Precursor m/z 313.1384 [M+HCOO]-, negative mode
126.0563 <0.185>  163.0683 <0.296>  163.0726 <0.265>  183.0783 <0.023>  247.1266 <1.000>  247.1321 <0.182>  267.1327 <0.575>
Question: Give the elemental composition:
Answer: C11H19F3N2O2
Question: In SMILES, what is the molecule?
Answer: C(=O)(NC1CC(C)(O)C1)NC(C(C)C)C(F)(F)F
Question: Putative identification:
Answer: 1-[(1r,3s)-3-hydroxy-3-methylcyclobutyl]-3-[(2S)-1,1,1-trifluoro-3-methylbutan-2-yl]urea
Question: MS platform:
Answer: Bruker timsTOF Pro 2
Question: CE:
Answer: stepped 20/40 eV
Question: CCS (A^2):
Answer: 165.5
